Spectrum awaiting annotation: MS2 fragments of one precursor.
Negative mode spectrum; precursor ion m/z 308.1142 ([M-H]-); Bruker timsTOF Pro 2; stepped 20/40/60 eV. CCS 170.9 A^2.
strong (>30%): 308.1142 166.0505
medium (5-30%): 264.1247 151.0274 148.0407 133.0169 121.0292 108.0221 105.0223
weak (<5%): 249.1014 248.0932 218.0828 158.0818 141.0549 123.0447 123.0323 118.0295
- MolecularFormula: C15H19NO6
- Proper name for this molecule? 2-[4-(2-hydroxy-4-methoxybenzamido)oxan-4-yl]acetic acid
- Predicted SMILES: COc1ccc(C(=O)NC2(CC(=O)O)CCOCC2)c(O)c1
